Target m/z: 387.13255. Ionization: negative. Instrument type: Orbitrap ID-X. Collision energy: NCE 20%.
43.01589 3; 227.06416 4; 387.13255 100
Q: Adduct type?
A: [M-H]-
Q: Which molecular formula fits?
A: C21H19F3N2O2
Q: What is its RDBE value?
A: 12
Q: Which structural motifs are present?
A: amide; benzene ring; trifluoromethyl
Q: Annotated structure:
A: O=C(Nc1ccc2c(c1)N(C(=O)C1CC1)CCC2)c1ccc(C(F)(F)F)cc1
